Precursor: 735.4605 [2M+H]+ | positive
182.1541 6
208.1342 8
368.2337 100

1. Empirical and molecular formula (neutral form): C22H29N3O2
2. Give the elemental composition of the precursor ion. C44H59N6O4+
3. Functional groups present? urea, benzene ring, indole, pyrrolidine
4. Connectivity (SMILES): O=C(NCCc1cccc2[nH]ccc12)N1CC2(CCOCC2)C2CCCC21
5. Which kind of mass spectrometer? Bruker timsTOF Pro 2
6. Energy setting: 40 eV
7. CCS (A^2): 274.3
